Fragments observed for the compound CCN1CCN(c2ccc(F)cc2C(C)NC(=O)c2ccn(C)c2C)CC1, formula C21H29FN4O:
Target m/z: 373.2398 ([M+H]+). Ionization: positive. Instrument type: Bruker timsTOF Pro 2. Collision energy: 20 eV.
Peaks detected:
LARGE, >30%: 122.0605 [C7H8NO+]; 235.1609 [C14H20FN2+]; 373.2408 [C21H30FN4O+] | MEDIUM, 5-30%: 209.1455 [C12H18FN2+] | SMALL, <5%: 84.0815 [C5H10N+]; 165.1025 [C9H13N2O+]; 178.1033 [C11H13FN+]; 206.1224 [C12H15FN2+]; 278.1673 [C15H21FN3O+]
Ion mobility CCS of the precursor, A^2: 190.7
